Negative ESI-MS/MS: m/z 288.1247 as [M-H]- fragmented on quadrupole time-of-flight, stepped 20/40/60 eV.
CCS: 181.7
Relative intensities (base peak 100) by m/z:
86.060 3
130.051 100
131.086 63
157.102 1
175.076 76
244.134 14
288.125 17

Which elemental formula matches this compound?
C16H19NO4
Functional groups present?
carboxylic acid, amide, benzene ring, morpholine
Identified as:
4-(1,2,3,4-tetrahydronaphthalene-1-carbonyl)morpholine-3-carboxylic acid
What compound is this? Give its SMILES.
O=C(O)C1COCCN1C(=O)C1CCCc2ccccc21
